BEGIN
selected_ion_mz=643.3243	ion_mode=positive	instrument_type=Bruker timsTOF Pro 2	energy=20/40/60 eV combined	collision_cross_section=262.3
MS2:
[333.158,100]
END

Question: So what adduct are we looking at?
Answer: [2M+Na]+
Question: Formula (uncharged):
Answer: C19H22N2O2
